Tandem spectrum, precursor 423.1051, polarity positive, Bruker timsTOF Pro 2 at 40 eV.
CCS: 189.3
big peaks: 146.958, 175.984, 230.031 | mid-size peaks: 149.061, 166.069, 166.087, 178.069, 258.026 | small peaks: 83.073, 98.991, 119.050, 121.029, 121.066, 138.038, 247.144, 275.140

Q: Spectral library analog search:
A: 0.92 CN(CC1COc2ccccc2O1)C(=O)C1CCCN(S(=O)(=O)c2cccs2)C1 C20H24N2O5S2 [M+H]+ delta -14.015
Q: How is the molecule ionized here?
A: [M+H]+
Q: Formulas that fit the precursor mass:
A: C19H22N2O5S2 (+1.9 ppm), C17H24FO7PS (+3.3 ppm), C18H21ClF2O7 (+8.1 ppm), C17H21F2O8P (+8.6 ppm); 258 CHNOPSFCl formulas within 10 ppm
Q: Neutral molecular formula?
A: C19H22N2O5S2
Q: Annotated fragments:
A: 258.026 C10H12NO3S2+, 230.031 C9H12NO2S2+, 175.984 C5H6NO2S2+, 166.087 C9H12NO2+, 149.061 C9H9O2+, 146.958 C4H3O2S2+, 121.029 C7H5O2+
Q: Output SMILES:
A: c12ccccc1OCC(CNC(=O)C1CCCN(S(=O)(=O)c3cccs3)C1)O2
Q: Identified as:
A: N-[(2,3-dihydro-1,4-benzodioxin-2-yl)methyl]-1-(thiophene-2-sulfonyl)piperidine-3-carboxamide
